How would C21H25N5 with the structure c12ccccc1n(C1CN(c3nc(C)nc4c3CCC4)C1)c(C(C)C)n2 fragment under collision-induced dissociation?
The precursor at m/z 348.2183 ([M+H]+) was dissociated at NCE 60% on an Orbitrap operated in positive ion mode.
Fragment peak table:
-----
#1 94.065 [0.16]
#2 121.076 [0.76] <C7H9N2+>
#3 133.076 [0.17] <C8H9N2+>
#4 162.103 [1.00] <C9H12N3+>
#5 173.108 [0.11] <C11H13N2+>
#6 188.118 [0.13] <C11H14N3+>
#7 199.123 [0.07] <C13H15N2+>
-----
